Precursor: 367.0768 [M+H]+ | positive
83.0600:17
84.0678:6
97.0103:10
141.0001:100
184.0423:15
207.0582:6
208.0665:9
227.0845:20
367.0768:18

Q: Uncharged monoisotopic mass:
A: 366.0708
Q: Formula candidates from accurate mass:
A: C16H12F6O3 (+1.3 ppm), C19H14F4OS (-1.7 ppm), C11H14Cl2F2N8 (+2.4 ppm), C16H18N2O4S2 (-3.5 ppm), C16H15F5O2S (-4.8 ppm); 79 CHNOPSFCl formulas within 5 ppm
Q: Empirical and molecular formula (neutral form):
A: C16H18N2O4S2
Q: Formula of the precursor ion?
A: C16H19N2O4S2+
Q: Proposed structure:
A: O=C(O)c1sccc1CN1CCN(S(=O)(=O)c2ccccc2)CC1
Q: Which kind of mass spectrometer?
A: Orbitrap ID-X
Q: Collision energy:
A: 30% (normalized)
